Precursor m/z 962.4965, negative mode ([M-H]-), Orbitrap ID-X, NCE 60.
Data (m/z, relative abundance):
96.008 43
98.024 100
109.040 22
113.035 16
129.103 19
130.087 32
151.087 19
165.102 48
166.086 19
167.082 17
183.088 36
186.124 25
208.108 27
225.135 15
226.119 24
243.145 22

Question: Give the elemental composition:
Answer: C43H69N11O14
Question: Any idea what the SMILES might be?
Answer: c1(CC(N)C(=O)NC(CC(C)C)C(=O)NC(CO)C(=O)NCC(=O)NC(C)C(=O)NC(CC(N)=O)C(=O)NC(CC(C)C)C(=O)NC(CC(N)=O)C(=O)NC(CC(C)C)C(=O)O)ccc(O)cc1
Question: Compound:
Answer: Carcinoembryonic Antigen CEA
